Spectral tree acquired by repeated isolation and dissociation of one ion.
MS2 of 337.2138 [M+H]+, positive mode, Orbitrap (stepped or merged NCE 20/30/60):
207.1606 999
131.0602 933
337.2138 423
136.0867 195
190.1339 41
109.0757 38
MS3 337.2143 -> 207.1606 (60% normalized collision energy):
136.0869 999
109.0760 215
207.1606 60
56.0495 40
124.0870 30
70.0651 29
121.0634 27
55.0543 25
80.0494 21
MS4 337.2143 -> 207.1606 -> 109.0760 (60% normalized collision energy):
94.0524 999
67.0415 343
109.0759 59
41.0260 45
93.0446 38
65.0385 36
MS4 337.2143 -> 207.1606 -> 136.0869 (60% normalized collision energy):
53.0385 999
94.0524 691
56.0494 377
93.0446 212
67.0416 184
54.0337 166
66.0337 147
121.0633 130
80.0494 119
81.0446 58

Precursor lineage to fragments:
C19H25N6+ -(C8H6N2)-> C11H19N4+ -(C5H10N2)-> C6H9N2+
C19H25N6+ -(C8H6N2)-> C11H19N4+ -(C4H9N)-> C7H10N3+
Molecular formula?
C19H24N6
Write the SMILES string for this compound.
CCc1cc(N2CCC(NCc3ccc4nc[nH]c4c3)CC2)ncn1
